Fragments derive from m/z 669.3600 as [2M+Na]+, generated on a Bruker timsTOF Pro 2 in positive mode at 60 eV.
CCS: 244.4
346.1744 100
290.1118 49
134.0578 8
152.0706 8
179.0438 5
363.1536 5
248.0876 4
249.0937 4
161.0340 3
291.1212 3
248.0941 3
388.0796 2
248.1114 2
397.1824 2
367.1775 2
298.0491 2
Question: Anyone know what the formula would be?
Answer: C16H25N3O4
Question: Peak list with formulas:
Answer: 346.1744 C16H25N3NaO4+; 290.1118 C12H17N3NaO4+; 161.0340 C8H5N2O2+; 152.0706 C8H10NO2+; 134.0578 C6H9NNaO+
Question: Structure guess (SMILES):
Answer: CC(C)(C)c1noc(CCCC(=O)N2CCCC2CC(=O)O)n1
